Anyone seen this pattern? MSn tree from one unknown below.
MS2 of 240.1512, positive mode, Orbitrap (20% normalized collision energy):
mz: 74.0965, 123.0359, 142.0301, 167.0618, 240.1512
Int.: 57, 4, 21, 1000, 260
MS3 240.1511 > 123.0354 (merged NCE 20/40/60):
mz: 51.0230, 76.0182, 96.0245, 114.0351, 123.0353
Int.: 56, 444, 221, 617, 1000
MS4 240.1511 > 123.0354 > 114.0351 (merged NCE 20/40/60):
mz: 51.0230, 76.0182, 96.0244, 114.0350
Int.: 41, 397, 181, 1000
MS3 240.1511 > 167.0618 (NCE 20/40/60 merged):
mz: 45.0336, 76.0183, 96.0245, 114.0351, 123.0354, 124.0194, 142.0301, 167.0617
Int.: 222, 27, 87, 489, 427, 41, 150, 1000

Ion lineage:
C12H19FN3O+ -(C6H15NO)-> C6H4FN2+
C12H19FN3O+ -(C4H11N)-> C8H8FN2O+
By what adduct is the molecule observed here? [M+H]+. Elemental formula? C12H18FN3O. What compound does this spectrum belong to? Melanin probe-1. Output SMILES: CCN(CC)CCNC(=O)c1ccc(F)cn1.
